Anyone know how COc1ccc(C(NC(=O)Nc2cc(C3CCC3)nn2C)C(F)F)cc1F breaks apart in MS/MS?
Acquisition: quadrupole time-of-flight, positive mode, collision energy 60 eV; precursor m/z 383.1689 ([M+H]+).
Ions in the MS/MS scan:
**>30%** 124.087 [C6H10N3+]; 150.067 [C7H8N3O+]
**5-30%** 109.064 [C7H9O+]; 178.098
**<5%** 80.050; 95.061 [C5H7N2+]; 107.061 [C6H7N2+]; 139.056
Collision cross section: 195.9
